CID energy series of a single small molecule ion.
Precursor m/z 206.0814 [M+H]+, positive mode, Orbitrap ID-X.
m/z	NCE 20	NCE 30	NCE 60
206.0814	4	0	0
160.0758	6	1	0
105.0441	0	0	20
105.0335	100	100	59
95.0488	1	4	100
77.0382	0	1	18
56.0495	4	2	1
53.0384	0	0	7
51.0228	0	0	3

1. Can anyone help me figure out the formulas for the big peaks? 105.0335 C7H5O+, 77.0382 C6H5+
2. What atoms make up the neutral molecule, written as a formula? C11H11NO3
3. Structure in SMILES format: O=C(O)C1CCN1C(=O)c1ccccc1
